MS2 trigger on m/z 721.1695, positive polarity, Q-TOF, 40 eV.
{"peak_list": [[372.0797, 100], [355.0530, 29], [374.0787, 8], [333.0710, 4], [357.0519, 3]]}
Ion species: [2M+Na]+. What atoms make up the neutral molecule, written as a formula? C16H16FN3O3S.
